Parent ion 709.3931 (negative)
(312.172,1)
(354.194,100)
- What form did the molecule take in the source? [2M-H]-
- What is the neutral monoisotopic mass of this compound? 355.2008
- Based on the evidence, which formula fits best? C19H25N5O2
- What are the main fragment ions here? 354.194 C19H24N5O2-
- Best-matching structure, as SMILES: CCc1ccccc1C(=O)N1CCC(N(C)Cc2cc(=O)[nH]c(N)n2)C1
- Which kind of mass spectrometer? Bruker timsTOF Pro 2
- Which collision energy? 40 eV
- Collision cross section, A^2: 269.2
